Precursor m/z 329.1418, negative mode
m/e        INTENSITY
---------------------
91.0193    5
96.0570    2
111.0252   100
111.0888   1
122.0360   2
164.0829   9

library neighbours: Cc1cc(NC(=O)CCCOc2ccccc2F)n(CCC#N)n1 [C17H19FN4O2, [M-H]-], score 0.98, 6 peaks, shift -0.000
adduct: [M-H]-
formula: C17H19FN4O2
fragments: 164.0829 C8H10N3O-, 111.0252 C6H4FO-, 91.0193 C6H3O-
smiles: Cc1cc(NC(=O)CCCOc2cccc(F)c2)n(CCC#N)n1
instrument: Bruker timsTOF Pro 2
collision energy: 40 eV
ccs: 183.9
